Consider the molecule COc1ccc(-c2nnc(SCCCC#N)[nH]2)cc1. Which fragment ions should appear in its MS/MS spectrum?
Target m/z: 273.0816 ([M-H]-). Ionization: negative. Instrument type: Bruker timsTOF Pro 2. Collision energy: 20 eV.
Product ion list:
- over 30%: 206.040
- 5 to 30%: 273.081; 191.016; 258.058; 205.031
- up to 5%: 162.002; 118.030
CCS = 178.0
